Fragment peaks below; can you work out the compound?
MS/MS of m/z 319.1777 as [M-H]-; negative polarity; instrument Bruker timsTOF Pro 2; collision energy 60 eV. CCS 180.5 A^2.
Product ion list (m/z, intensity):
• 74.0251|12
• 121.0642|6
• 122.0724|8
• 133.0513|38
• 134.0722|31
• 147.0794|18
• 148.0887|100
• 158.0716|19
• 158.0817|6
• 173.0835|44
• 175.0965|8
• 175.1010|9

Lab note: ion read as [M-H]-, so M = 319.1777 + 1.0073 = 320.1850 Da.
10 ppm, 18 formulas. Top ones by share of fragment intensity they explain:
C16H24N4O3 +0.4 ppm, 100%
C14H29N2O4P -4.7 ppm, 100%
C15H29ClN2O3 -5.3 ppm, 83%
C14H21FN8 -7.3 ppm, 91%
C12H20N10O +8.8 ppm, 95%
Result: C16H24N4O3 (+0.4 ppm, RDBE 7). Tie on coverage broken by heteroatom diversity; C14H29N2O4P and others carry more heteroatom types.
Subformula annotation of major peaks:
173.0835 C9H9N4-, loss of C7H14O3
158.0716 C9H8N3-, loss of C7H15NO3
148.0887 C8H10N3-, loss of C8H13NO3
134.0722 C7H8N3-, loss of C9H15NO3
133.0513 C6H5N4-, loss of C10H18O3
With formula C16H24N4O3, the structure that explains the spectrum is COC1CC(c2nc(C3CC3)n[nH]2)N(C(=O)COCC2CC2)C1.
